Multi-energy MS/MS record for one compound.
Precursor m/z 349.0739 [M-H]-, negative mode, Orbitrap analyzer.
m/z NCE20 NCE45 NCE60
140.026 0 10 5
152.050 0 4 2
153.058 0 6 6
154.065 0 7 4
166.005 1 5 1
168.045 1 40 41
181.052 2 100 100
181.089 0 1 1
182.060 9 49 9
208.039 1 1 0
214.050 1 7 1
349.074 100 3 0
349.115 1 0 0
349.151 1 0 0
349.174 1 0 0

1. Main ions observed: 168.045 C11H6NO-
2. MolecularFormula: C20H15ClN2O2
3. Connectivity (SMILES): Cc1cc(Cl)ccc1NC(=O)CN1C(=O)c2cccc3cccc1c23
